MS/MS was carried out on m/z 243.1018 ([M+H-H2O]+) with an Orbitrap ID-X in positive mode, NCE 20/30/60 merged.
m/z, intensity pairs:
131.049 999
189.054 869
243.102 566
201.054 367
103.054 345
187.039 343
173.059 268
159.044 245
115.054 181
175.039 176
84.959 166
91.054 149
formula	C15H16O4
np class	Shikimates and Phenylpropanoids; Coumarins
smiles	COc1ccc2ccc(=O)oc2c1CC1OC1(C)C
name	Meranzin
